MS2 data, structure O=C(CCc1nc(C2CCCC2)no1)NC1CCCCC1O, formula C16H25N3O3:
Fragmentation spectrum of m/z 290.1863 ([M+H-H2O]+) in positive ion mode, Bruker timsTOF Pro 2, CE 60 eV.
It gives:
- Tall (>30%): 77.0392	94.0651
- Medium (5-30%): 112.0494
